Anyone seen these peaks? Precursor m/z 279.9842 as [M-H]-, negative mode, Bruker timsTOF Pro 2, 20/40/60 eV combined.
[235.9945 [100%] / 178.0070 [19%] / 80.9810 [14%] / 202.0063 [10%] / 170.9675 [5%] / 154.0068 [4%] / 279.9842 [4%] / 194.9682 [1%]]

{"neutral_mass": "280.9913", "candidate_formulas": "C6H7ClF3NO6 (+0.3 ppm), C12H8ClNO3S (+0.5 ppm), C10H4FN3O4S (+2.9 ppm), C6H3F3N5O3P (-3.9 ppm); 47 CHNOPSFCl formulas within 10 ppm", "formula": "C12H8ClNO3S", "precursor_ion": "C12H7ClNO3S-", "fragments": "235.9945 C11H7ClNOS-, 154.0068 C7H5ClNO-, 80.9810 C4HS-", "groups": "carboxylic acid; amide; benzene ring; thiophene; aryl chloride", "smiles": "O=C(O)c1csc(NC(=O)c2ccc(Cl)cc2)c1"}
